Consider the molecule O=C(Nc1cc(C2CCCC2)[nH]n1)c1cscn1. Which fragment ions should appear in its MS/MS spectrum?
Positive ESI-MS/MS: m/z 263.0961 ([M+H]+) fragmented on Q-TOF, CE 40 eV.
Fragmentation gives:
+++ (over 30%): 245.086 [C12H13N4S+]	111.986 [C4H2NOS+]
++ (5 to 30%): 83.991 [C3H2NS+]
+ (up to 5%): 177.023 [C7H5N4S+]	91.054	79.055
CCS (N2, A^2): 161.1
